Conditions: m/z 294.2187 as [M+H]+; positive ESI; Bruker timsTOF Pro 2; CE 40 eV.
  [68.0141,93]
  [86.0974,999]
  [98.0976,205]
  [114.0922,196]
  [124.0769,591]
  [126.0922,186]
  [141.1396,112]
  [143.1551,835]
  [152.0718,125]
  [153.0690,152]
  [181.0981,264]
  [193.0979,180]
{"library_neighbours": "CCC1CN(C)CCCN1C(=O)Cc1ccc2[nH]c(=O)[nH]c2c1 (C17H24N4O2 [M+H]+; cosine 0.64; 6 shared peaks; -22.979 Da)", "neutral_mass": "293.2103", "candidate_formulas": "C13H28FN3O3 (-0.2 ppm), C14H32NO3P (-1.9 ppm), C16H27N3O2 (+3.7 ppm), C11H25F2N7 (-8.6 ppm), C9H24FN9O (+9.0 ppm); 10 CHNOPSFCl formulas within 10 ppm", "formula": "C16H27N3O2", "fragments": "193.0979 C10H13N2O2+, 181.0981 C9H13N2O2+, 143.1551 C8H19N2+, 126.0922 C7H12NO+, 124.0769 C7H10NO+, 114.0922 C6H12NO+, 98.0976 C6H12N+, 86.0974 C5H12N+", "smiles": "CCC(C)c1cc(C(=O)N2CC(C)N(CC)CC2C)on1", "name": "1-[3-(butan-2-yl)-1,2-oxazole-5-carbonyl]-4-ethyl-2,5-dimethylpiperazine"}
